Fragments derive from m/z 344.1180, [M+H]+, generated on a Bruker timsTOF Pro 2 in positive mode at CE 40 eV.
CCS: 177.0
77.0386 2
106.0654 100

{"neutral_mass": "343.1103", "formula": "C16H17N5O2S", "fragments": "106.0654 C7H8N+", "smiles": "n1nc(SCCc2ccncc2)n(-c2cc(OC)ccc2OC)n1"}
